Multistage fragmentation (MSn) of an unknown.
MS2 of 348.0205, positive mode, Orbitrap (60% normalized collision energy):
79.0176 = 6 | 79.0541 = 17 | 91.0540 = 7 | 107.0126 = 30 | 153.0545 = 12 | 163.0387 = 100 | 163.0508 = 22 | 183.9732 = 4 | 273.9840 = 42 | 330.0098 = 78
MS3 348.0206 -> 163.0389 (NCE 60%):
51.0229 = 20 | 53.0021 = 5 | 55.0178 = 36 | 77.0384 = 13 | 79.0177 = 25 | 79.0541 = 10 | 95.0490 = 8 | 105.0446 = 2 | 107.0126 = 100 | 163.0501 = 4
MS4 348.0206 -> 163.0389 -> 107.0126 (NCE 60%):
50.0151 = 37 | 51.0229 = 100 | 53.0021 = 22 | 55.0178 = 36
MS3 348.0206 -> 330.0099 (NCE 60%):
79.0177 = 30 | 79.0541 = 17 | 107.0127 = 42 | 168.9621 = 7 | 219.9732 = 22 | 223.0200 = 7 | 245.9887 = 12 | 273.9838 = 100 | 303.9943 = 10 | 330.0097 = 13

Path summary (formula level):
C15H11ClN3O3S+ -(C6H4ClN3S)-> C9H7O3+ -(C3H4O)-> C6H3O2+
C15H11ClN3O3S+ -(H2O)-> C15H9ClN3O2S+
Adduct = [M+H]+
Formula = C15H10ClN3O3S
Smiles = Clc1ccc2nsnc2c1NC(=O)c1ccc2c(c1)OCCO2
